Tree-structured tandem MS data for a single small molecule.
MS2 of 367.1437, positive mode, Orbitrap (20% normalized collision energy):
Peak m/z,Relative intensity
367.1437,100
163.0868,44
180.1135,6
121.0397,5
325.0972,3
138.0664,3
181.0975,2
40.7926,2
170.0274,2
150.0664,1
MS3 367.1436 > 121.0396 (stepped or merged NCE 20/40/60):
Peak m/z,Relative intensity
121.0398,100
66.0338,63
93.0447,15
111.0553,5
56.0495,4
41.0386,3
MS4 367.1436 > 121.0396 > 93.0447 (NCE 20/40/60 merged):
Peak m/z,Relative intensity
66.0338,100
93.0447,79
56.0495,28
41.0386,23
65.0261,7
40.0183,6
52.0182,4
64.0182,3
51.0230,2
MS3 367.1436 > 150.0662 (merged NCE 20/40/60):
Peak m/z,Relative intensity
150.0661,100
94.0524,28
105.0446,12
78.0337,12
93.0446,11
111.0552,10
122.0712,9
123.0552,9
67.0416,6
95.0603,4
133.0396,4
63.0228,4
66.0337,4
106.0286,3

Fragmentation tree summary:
C16H23N4O4S+ -(C10H18N2O3S)-> C6H5N2O+ -(CO)-> C5H5N2+
C16H23N4O4S+ -(C9H15NO3S)-> C7H8N3O+
Adduct:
[M+H]+
Which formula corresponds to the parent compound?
C16H22N4O4S
Inferred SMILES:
CC(C)Nc1ccc(C(=O)N2CC3(C2)C(C(N)=O)CCS3(=O)=O)cn1
